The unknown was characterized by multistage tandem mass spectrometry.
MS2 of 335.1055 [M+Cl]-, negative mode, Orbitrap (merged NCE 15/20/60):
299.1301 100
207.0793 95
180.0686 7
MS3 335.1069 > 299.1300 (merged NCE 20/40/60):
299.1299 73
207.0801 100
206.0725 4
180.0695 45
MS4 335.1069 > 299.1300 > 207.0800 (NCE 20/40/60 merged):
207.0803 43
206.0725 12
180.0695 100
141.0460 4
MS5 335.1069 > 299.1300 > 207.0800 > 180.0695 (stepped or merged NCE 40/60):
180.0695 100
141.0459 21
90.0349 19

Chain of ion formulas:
C19H16ClN4- -(ClH)-> C19H15N4- -(C6H6N)-> C13H9N3- -(CHN)-> C12H8N2-
Best-fit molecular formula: C19H16N4. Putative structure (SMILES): c1cncc(CNc2cccc(-c3nc4ccccc4[nH]3)c2)c1.
